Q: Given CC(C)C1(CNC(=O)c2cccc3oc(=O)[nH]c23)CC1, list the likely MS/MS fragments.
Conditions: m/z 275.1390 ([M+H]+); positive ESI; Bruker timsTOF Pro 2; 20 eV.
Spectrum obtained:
m/z (Th) | norm. int. (%) | label
----- | ----- | -----
162.0194 | 100 | C8H4NO3+
179.0462 | 25 | C8H7N2O3+
191.0463 | 14 | C9H7N2O3+
275.1406 | 13 | C15H19N2O3+
97.1022 | 5 | C7H13+
114.1290 | 4 | C7H16N+
